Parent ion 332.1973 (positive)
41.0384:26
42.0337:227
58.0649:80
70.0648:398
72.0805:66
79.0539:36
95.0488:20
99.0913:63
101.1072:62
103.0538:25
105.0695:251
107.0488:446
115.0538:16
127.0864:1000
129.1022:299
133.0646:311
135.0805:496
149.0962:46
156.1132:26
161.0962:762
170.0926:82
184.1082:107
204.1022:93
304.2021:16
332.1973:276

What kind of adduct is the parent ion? [M+H]+. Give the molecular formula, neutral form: C18H25N3O3. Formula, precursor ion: C18H26N3O3+. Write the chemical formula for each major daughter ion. 161.0962 C11H13O+; 135.0805 C9H11O+; 127.0864 C6H11N2O+; 107.0488 C7H7O+; 70.0648 C4H8N+. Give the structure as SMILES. CCOc1ccc(C2CC2NC(=O)N2CC(=O)N(C)C(C)C2)cc1. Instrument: Orbitrap ID-X. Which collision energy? NCE 15/20/60 merged.
